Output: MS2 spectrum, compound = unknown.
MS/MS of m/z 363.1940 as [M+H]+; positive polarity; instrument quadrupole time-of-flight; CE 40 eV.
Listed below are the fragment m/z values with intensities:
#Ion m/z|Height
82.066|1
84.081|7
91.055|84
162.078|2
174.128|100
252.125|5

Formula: C20H22N6O
Groups: amide, tertiary amine, benzene ring, piperidine, pyrazole, pyrimidine
Name: 1-benzyl-N-[1-(pyrimidin-2-yl)-1H-pyrazol-4-yl]piperidine-2-carboxamide
Smiles: O=C(Nc1cnn(-c2ncccn2)c1)C1CCCCN1Cc1ccccc1
